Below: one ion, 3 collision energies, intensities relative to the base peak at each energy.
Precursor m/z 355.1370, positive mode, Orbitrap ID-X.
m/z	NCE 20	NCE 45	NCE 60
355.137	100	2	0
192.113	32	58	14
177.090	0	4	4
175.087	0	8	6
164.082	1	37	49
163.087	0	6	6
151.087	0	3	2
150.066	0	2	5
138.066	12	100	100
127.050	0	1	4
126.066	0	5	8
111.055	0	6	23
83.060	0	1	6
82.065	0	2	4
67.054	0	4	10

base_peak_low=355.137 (C16H18F3N4O2+); base_peak_high=138.066 (C6H8N3O+)
Which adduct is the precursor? [M+H]+
Formula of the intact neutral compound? C16H17F3N4O2
Top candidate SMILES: Cn1ccnc(N2CCC(COc3cccc(C(F)(F)F)n3)C2)c1=O
Best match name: 1-methyl-3-[3-({[6-(trifluoromethyl)pyridin-2-yl]oxy}methyl)pyrrolidin-1-yl]-1,2-dihydropyrazin-2-one
